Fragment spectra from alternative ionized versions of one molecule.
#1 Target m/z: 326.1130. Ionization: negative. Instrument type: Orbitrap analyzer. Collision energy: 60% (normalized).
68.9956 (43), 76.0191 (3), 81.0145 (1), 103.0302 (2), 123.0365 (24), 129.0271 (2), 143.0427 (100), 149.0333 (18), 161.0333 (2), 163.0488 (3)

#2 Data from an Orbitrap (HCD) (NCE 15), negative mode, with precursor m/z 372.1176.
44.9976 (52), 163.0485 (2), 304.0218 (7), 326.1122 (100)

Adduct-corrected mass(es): 327.1203 from 326.1130 as [M-H]-, 327.1194 from 372.1176 as [M+HCOO]-.
- What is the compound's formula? C15H16F3N3O2
- Determine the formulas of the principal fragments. from the [M+HCOO]- precursor, 326.1122 C15H15F3N3O2-
- Tentative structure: COc1ccc(CNC(=O)Cn2nc(C(F)(F)F)cc2C)cc1
